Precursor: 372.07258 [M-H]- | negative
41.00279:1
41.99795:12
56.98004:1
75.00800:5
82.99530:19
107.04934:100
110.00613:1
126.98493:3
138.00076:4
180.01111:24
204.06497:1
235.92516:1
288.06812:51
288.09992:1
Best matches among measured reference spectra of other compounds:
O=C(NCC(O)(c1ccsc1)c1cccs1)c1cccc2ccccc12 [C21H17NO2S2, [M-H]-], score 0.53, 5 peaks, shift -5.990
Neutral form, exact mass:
373.0806
Which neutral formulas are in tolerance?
C14H26Cl2NO2PS (-0.1 ppm), C19H19NO3S2 (-2.1 ppm), C12H24NO6PS2 (+4.3 ppm); 71 CHNOPSFCl formulas within 5 ppm
Elemental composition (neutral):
C19H19NO3S2
Peak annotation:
180.01111 C8H6NO2S-, 138.00076 C6H4NOS-, 107.04934 C7H7O-, 82.99530 C4H3S-, 41.99795 CNO-
Assigned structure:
Cc1ccccc1OCC(=O)NCC(O)(c1cccs1)c1cccs1
Which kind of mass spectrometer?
Orbitrap ID-X
Energy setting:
NCE 15/20/60 merged
